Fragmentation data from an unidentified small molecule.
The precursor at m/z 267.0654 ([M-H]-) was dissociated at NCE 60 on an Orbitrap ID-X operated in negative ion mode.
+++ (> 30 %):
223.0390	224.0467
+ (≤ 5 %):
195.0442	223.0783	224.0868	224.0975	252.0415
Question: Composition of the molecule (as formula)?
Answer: C16H12O4
Question: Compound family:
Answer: Benzenoids > Anthracenes
Question: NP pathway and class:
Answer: Polyketides; Polycyclic aromatic polyketides
Question: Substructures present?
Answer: ketone, phenol, methoxy, benzene ring
Question: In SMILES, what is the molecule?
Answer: COc1c(C)c(O)cc2c1C(=O)c1ccccc1C2=O
Question: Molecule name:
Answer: Rubiadin 1-methyl ether
Question: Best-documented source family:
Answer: Rubiaceae
